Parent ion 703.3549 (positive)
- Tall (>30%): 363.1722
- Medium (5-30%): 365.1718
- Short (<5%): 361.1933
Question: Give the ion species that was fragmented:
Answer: [2M+Na]+
Question: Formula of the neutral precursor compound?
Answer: C17H28N2O3S
Question: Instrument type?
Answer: Bruker timsTOF Pro 2
Question: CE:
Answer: 40 eV
Question: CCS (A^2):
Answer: 265.9
